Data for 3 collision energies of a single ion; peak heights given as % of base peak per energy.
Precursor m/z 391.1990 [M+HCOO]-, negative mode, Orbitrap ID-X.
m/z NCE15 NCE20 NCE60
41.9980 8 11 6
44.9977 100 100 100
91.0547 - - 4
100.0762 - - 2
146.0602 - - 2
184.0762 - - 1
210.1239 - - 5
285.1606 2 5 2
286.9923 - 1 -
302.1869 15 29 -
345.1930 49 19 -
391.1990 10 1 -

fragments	345.1930 C18H25N4O3-, 302.1869 C17H24N3O2-, 41.9980 CNO-
formula	C18H26N4O3
smiles	NC(=O)NC(Cc1ccccc1)C(=O)NCC1CN2CCCC2CO1
